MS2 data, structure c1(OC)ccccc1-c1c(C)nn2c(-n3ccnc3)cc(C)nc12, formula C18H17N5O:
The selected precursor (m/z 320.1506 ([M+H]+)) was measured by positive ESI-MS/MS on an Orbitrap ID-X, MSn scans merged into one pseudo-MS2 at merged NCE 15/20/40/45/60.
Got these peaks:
- major (>30%): 320.150
- moderate (5-30%): 91.054, 305.127, 119.049, 171.055
- minor (<5%): 279.124, 196.063, 237.090, 145.052, 168.068, 65.038, 288.125
